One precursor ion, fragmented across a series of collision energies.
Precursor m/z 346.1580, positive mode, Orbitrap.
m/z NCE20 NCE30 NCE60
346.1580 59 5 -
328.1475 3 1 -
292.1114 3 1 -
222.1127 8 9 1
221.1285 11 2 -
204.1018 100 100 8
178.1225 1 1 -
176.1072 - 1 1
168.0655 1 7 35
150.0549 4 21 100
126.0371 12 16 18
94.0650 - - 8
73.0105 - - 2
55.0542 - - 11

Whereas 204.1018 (C12H14NO2+) is the most intense fragment under gentle conditions, 150.0549 (C8H8NO2+) prevails under harsh ones.
{"adduct": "[M+H]+", "fragments": "221.1285 C12H17N2O2+; 204.1018 C12H14NO2+; 150.0549 C8H8NO2+; 126.0371 C6H8NS+; 55.0542 C4H7+", "formula": "C18H23N3O2S", "smiles": "Cc1nc(CCNC(=O)c2c(C)cc(C)n(CC3CC3)c2=O)cs1"}
